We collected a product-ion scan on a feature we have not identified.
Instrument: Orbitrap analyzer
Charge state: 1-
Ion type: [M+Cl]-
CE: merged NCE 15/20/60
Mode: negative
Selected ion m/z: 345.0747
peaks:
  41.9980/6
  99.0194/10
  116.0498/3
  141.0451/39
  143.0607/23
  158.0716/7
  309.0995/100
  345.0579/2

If [M+Cl]- is correct, the neutral compound is 345.0747 - 34.9694 = 310.1053 Da.
My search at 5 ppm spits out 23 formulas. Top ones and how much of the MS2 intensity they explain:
C9H11FN10O2 +0.8 ppm, 47%
C10H15N8O2P -0.8 ppm, 47%
C16H14N4O3 -4.2 ppm, 47%
Equal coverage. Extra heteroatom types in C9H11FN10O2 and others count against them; C16H14N4O3 stands (-4.2 ppm, RDBE 12).
How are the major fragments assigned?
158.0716 C9H8N3-, loss of C7H6ClNO3
143.0607 C9H7N2-, loss of C7H7ClN2O3
141.0451 C9H5N2-, loss of C7H9ClN2O3
99.0194 C3H3N2O2-, loss of C13H11ClN2O
41.9980 CNO-, loss of C15H14ClN3O2; cyanate
Give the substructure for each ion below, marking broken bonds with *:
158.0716 *NN=Cc1c[nH]c2ccccc12
143.0607 *N=Cc1c[nH]c2ccccc12
141.0451 *N=Cc1c[nH]c2ccccc12
99.0194 *NC(=O)CNC(*)=O
The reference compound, O=C(NCC(=O)NN=Cc1c[nH]c2ccccc12)c1ccco1, has the formula C16H14N4O3.
